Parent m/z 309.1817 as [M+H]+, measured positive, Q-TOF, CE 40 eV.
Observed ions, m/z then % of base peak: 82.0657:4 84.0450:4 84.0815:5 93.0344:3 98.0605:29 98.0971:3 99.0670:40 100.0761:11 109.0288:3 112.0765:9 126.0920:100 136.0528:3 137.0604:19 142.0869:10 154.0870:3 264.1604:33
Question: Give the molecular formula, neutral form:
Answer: C16H24N2O4
Question: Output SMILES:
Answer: CCOc1ccccc1OCCN1CCOC(C)C1C(N)=O
Question: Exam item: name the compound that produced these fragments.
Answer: (2R,3S)-4-[2-(2-ethoxyphenoxy)ethyl]-2-methylmorpholine-3-carboxamide
